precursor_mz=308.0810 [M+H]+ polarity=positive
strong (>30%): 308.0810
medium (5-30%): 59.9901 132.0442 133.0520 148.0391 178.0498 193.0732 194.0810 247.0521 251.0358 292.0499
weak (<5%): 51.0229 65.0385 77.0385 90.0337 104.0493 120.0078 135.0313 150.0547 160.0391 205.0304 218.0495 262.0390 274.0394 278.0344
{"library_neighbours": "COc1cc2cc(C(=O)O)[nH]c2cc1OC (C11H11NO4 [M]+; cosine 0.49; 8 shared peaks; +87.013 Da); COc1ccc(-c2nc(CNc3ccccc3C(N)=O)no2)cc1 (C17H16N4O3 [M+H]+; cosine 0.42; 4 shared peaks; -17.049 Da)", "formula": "C12H13N5O3S", "smiles": "COc1cc(-c2nnc3sc(N)nn23)cc(OC)c1OC", "instrument": "Orbitrap ID-X, MSn scans merged into one pseudo-MS2", "collision_energy": "merged NCE 20/40/45/60"}
